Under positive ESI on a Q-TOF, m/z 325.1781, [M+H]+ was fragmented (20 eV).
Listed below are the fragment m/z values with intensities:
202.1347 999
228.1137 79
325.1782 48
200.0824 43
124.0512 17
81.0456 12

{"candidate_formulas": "C14H29FN2OS2 (+0.9 ppm), C17H20N6O (+3.0 ppm), C12H26FN4O3P (-5.7 ppm), C15H30Cl2N2O (-8.3 ppm), C11H25ClN6O3 (+9.7 ppm); 34 CHNOPSFCl formulas within 10 ppm", "formula": "C17H20N6O", "fragments": "228.1137 C13H14N3O+, 202.1347 C12H16N3+, 200.0824 C11H10N3O+", "rdbe": "11", "smiles": "N#Cc1ccccc1N1CCCN(C(=O)NCc2cc[nH]n2)CC1"}
